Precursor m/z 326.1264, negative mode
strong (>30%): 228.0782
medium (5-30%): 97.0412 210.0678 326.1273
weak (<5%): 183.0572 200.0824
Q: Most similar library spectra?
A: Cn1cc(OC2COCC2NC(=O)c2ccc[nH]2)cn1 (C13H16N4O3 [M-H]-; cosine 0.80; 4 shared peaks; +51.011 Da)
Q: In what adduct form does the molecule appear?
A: [M-H]-
Q: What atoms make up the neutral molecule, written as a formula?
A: C16H17N5O3
Q: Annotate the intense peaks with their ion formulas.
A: 228.0782 C12H10N3O2-, 210.0678 C12H8N3O-, 183.0572 C11H7N2O-, 97.0412 C4H5N2O-
Q: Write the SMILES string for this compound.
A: Cn1cc(OC2CN(C(=O)c3cccc4cn[nH]c34)CC2O)cn1
Q: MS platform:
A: Bruker timsTOF Pro 2
Q: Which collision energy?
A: 20 eV
Q: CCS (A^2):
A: 179.4
